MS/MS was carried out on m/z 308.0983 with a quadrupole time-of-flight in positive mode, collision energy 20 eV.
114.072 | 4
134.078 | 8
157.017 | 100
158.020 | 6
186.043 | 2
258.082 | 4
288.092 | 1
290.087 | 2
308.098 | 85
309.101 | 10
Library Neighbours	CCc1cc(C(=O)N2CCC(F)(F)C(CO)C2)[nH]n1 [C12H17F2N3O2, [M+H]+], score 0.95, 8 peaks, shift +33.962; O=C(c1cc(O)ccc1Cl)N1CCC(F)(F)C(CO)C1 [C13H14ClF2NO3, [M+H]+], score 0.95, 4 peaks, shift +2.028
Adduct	[M+H]+
Candidate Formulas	C10H15F2N5O2S (-1.4 ppm), C8H18FNO10 (-1.5 ppm), C12H16ClF2N3O2 (+3.6 ppm), C9H14FN5O6 (-5.8 ppm); 46 CHNOPSFCl formulas within 10 ppm
Formula	C12H16ClF2N3O2
Smiles	Cc1c(Cl)c(C(=O)N2CCC(F)(F)C(CO)C2)nn1C
Name	[1-(4-chloro-1,5-dimethyl-1H-pyrazole-3-carbonyl)-4,4-difluoropiperidin-3-yl]methanol
